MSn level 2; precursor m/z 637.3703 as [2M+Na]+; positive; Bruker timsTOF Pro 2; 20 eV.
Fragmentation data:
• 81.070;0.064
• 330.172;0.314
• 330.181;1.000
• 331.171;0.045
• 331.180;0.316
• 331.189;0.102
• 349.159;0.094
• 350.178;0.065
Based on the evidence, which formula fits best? C16H25N3O3. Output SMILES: CC(OCC1CCCO1)C(=O)N1CCCC(n2ccnc2)C1. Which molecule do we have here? 1-[3-(1H-imidazol-1-yl)piperidin-1-yl]-2-[(oxolan-2-yl)methoxy]propan-1-one.
